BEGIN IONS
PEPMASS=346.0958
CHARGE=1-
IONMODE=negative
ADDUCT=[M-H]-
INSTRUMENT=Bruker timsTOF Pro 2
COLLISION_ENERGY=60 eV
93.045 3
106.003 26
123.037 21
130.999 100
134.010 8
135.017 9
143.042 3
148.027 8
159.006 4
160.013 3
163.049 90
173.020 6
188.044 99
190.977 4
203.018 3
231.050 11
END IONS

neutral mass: 347.1028
precursor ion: C13H15F3N5OS-
formula: C13H16F3N5OS
smiles: CCn1cc(C(=O)Nc2nc(C(C)(C)C)ns2)c(C(F)(F)F)n1
name: N-(3-tert-butyl-1,2,4-thiadiazol-5-yl)-1-ethyl-3-(trifluoromethyl)-1H-pyrazole-4-carboxamide
